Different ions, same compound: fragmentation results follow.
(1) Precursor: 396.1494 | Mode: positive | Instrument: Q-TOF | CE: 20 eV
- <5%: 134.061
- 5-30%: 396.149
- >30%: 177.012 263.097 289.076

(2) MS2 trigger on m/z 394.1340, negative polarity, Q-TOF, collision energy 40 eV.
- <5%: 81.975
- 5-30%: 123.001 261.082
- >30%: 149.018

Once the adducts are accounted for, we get 395.1421 from 396.1494 as [M+H]+, 395.1413 from 394.1340 as [M-H]-.
FORMULA	C20H21N5O2S
FRAGMENTS	from the [M+H]+ precursor, 289.076 C13H13N4O2S+; 263.097 C12H15N4OS+; 177.012 C8H5N2OS+; 134.061 C8H8NO+
SMILES	c12ncc(C(=O)N3CCN(C(=O)Nc4cccc(C)c4)CC3)cc1c(C)ns2
NAME	4-{3-methyl-[1,2]thiazolo[5,4-b]pyridine-5-carbonyl}-N-(3-methylphenyl)piperazine-1-carboxamide
